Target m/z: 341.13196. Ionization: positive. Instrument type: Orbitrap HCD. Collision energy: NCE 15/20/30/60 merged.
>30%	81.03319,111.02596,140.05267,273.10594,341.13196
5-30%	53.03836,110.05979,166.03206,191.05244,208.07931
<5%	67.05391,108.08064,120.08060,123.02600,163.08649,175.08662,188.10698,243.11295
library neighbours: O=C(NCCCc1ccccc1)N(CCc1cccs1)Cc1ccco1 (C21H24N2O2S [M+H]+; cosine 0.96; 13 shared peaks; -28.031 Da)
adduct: [M+H]+
neutral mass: 340.1245
formula: C19H20N2O2S
precursor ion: C19H21N2O2S+
fragments: 273.10594 C15H17N2OS+, 111.02596 C6H7S+, 81.03319 C5H5O+
smiles: Cc1ccccc1NC(=O)N(CCc1cccs1)Cc1ccco1
